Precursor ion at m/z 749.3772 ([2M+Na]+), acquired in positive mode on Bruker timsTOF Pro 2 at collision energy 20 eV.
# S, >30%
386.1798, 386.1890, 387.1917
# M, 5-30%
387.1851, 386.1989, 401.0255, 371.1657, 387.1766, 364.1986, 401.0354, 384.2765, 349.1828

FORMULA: C22H25N3O2
